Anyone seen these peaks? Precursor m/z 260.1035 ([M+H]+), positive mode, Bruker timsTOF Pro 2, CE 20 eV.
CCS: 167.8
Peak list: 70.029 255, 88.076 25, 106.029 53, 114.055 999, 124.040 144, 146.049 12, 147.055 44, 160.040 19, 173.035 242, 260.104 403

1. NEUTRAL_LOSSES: C4H9NO (morpholine) to 173.035
2. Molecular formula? C13H13N3O3
3. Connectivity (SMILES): O=C(c1cc(-c2cccnc2)on1)N1CCOCC1
